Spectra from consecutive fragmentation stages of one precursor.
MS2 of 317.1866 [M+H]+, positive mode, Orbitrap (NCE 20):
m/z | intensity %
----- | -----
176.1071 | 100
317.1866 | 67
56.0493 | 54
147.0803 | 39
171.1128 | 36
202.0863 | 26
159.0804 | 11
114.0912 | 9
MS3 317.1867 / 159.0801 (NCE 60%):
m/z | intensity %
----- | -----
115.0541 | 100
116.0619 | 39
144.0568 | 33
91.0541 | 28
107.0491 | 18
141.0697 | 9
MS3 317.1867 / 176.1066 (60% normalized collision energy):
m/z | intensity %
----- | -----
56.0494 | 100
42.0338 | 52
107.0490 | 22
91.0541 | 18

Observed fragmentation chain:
C18H25N2O3+, minus C7H14N2O2 gives C11H11O+
C18H25N2O3+, minus C7H11NO2 gives C11H14NO+
Anyone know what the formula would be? C18H24N2O3. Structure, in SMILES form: O=C(NC1CCC(O)CC1)N1CC=C(c2ccc(O)cc2)CC1.
